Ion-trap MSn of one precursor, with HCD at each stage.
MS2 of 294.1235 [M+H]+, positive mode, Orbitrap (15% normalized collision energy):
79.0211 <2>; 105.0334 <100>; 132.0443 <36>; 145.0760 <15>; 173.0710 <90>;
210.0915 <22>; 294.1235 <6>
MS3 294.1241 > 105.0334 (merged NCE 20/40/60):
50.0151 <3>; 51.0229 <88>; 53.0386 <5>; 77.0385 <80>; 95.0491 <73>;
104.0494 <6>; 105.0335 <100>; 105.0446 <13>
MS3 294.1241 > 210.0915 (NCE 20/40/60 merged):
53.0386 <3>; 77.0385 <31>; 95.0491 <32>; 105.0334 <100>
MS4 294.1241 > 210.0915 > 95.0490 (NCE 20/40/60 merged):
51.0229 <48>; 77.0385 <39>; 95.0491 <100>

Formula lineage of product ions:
C17H16N3O2+ -(C10H11N3O)-> C7H5O+
C17H16N3O2+ -(C3H4N2O)-> C14H12NO+
1. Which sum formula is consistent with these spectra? C17H15N3O2
2. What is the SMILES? Cc1noc(C(NC(=O)c2ccccc2)c2ccccc2)n1
